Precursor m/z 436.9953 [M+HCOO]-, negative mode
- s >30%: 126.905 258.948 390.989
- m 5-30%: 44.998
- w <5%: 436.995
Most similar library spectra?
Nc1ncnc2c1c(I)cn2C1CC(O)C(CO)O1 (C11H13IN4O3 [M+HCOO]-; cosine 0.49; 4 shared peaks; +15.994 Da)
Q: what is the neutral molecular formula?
C11H13IN4O4
Motif-indicating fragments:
126.905 = iodide
Class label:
Nucleosides, nucleotides, and analogues > Pyrrolopyrimidine nucleosides and nucleotides
Suggested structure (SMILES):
c1(I)cn(C2OC(CO)C(O)C2O)c2ncnc(N)c12
What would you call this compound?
5-Iodotubercidin
Instrument:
Orbitrap ID-X
Collision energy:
NCE 15/20/60 merged
